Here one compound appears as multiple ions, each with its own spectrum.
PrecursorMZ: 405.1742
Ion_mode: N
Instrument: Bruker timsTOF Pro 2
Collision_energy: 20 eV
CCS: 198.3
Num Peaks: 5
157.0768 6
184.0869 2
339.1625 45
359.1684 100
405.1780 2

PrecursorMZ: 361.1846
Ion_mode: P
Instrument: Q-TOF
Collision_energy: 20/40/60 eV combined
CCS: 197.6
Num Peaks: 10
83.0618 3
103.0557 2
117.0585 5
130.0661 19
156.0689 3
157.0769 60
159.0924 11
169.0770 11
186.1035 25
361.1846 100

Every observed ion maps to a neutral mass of 360.1760 from 405.1742 as [M+HCOO]-; 360.1773 from 361.1846 as [M+H]+.
FORMULA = C19H22F2N4O
FRAGMENTS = from the [M+HCOO]- precursor, 359.1684 C19H21F2N4O-; 339.1625 C19H20FN4O-; 157.0768 C10H9N2-
SMILES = c12c(cnn1-c1ccccc1)CN(C(=O)NC1CCC(C(F)F)CC1)C2
